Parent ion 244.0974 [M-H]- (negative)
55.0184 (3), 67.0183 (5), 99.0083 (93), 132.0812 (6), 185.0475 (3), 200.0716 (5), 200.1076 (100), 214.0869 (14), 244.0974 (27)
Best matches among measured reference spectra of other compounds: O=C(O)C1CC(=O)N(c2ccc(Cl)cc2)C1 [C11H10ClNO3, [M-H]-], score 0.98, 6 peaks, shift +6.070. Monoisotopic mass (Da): 245.1052. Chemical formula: C14H15NO3. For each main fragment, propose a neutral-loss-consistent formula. 214.0869 C13H12NO2-, 200.1076 C13H14NO-, 132.0812 C9H10N-, 99.0083 C4H3O3-, 67.0183 C4H3O-. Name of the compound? 1-(2,3-dihydro-1H-inden-5-yl)-5-oxopyrrolidine-3-carboxylic acid. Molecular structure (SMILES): O=C(O)C1CC(=O)N(c2ccc3c(c2)CCC3)C1. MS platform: Orbitrap ID-X. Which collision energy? NCE 30.
